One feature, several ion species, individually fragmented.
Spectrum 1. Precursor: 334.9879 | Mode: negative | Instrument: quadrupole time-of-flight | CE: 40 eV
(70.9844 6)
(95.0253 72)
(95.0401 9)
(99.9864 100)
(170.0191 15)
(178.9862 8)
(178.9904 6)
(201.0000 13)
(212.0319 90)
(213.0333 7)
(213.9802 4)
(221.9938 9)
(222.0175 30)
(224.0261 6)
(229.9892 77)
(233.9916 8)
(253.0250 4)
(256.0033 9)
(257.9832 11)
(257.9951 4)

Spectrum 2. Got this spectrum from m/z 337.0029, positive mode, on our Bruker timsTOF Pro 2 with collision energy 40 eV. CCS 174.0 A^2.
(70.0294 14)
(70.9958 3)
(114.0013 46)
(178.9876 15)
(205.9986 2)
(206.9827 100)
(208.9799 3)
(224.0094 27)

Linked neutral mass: 335.9952 from 334.9879 as [M-H]-, 335.9956 from 337.0029 as [M+H]+
Q: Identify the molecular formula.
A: C12H8ClF3N2O2S
Q: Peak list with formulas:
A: from the [M+H]+ precursor, 224.0094 C8H6ClF3NO+; 178.9876 C7H3ClF3+; 114.0013 C4H4NOS+
Q: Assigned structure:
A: O=C(NCc1csc(=O)[nH]1)c1ccc(C(F)(F)F)cc1Cl
